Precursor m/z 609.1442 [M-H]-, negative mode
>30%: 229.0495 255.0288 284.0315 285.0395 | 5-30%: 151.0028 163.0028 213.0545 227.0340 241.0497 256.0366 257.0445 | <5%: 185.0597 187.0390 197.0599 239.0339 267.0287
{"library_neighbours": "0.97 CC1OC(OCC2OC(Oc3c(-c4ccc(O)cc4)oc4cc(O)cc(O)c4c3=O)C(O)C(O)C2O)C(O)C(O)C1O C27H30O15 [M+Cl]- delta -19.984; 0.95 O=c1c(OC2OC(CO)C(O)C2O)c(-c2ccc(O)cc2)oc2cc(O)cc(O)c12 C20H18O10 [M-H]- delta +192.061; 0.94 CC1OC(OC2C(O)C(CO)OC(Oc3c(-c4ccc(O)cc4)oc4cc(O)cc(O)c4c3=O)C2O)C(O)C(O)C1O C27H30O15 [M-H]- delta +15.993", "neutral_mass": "610.1534", "formula": "C27H30O16", "diagnostic_ions": "151.0028 = flavonoid A-ring RDA ion (1,3A-)", "class": "Phenylpropanoids and polyketides / Flavonoids", "np_class": "Shikimates and Phenylpropanoids / Flavonoids / Flavonols", "smiles": "O=c1c(OC2OC(COC3OC(CO)C(O)C(O)C3O)C(O)C(O)C2O)c(-c2ccc(O)cc2)oc2cc(O)cc(O)c12", "name": "Kaempferol 3-O-gentiobioside", "instrument": "Orbitrap ID-X", "collision_energy": "60% (normalized)"}
